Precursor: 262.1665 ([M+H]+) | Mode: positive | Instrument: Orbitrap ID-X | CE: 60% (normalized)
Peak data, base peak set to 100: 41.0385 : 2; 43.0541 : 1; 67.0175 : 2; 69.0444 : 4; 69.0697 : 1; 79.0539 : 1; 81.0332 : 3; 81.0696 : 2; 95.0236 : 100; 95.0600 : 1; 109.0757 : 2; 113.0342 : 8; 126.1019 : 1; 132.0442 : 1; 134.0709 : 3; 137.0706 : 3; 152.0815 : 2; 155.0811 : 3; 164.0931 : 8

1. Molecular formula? C13H19N5O
2. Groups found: amide, pyrazole
3. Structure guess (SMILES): CCc1nn(C)cc1NC(=O)c1ccn(C(C)C)n1
